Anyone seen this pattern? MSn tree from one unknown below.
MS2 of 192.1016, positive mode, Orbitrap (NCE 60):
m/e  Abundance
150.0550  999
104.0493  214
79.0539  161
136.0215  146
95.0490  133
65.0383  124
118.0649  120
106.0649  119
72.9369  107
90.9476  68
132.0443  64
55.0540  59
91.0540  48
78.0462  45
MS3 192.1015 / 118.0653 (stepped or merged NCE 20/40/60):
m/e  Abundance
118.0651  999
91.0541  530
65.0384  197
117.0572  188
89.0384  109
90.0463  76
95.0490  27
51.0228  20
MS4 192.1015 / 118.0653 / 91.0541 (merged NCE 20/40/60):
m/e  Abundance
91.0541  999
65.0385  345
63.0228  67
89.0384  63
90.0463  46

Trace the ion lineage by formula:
C11H14NO2+, minus C3H6O2 gives C8H8N+, minus CHN gives C7H7+
Name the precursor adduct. [M+H]+. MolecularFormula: C11H13NO2. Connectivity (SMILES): OC(=O)c1cccc(N2CCCC2)c1.
